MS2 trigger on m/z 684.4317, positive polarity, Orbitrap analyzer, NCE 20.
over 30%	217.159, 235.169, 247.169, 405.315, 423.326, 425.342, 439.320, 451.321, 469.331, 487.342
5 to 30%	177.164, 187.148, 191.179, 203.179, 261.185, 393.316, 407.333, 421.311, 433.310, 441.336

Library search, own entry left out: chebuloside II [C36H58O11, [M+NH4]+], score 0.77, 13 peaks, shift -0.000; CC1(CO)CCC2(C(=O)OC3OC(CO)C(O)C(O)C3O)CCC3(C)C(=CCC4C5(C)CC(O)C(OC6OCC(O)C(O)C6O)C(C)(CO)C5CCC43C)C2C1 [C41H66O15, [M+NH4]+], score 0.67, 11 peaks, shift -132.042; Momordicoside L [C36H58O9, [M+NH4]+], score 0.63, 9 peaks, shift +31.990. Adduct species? [M+NH4]+. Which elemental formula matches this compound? C36H58O11. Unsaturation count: 8. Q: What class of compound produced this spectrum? Terpene glycosides. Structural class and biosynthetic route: Terpenoids / Triterpenoids / Oleanane triterpenoids. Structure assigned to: 3-(Hexopyranosyloxy)-2,6,23-trihydroxyolean-12-en-28-oic acid. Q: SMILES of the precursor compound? CC1(C)CCC2(C(=O)O)CCC3(C)C(=CCC4C5(C)CC(O)C(OC6OC(CO)C(O)C(O)C6O)C(C)(CO)C5C(O)CC43C)C2C1.
